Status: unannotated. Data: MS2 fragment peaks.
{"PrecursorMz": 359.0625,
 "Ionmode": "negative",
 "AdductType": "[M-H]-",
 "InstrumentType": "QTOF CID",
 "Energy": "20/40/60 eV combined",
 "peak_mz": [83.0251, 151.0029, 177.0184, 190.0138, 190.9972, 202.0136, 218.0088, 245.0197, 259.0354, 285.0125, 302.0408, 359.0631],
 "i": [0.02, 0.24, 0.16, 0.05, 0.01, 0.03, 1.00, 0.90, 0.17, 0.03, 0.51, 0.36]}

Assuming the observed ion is [M-H]-, M is 359.0625 + 1.0073 = 360.0698 Da.
Taking C16H13FN4O3S from the 139 candidates at 10 ppm (+1.5 ppm error, RDBE 12).
Subformula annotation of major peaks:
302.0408 C14H9FN3O2S-, loss of C2H3NO
259.0354 C13H8FN2OS-, loss of C3H4N2O2
245.0197 C12H6FN2OS-, loss of C4H6N2O2
Suggested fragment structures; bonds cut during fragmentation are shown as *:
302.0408 *NC(=O)COc1ncnc2scc(-c3ccc(F)cc3)c12
259.0354 *COc1ncnc2scc(-c3ccc(F)cc3)c12
245.0197 *Oc1ncnc2scc(-c3ccc(F)cc3)c12
Taken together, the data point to CNC(=O)NC(=O)COc1ncnc2scc(-c3ccc(F)cc3)c12 (C16H13FN4O3S).
